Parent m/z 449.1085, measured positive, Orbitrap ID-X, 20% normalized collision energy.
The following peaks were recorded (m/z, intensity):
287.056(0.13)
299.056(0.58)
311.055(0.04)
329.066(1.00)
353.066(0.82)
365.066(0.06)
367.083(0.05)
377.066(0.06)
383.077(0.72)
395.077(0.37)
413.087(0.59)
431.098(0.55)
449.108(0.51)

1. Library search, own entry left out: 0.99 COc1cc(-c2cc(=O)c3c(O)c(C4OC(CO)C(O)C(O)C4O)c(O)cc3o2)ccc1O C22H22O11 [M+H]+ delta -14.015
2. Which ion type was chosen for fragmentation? [M+H]+
3. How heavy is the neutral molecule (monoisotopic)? 448.1006
4. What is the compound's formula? C21H20O11
5. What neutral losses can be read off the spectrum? H4O2 (two waters) to 413.087
6. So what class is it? Flavonoids / Flavonoid glycosides
7. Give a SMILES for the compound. O=c1cc(-c2ccc(O)c(O)c2)oc2c(C3OC(CO)C(O)C(O)C3O)c(O)cc(O)c12
8. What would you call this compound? Orientin
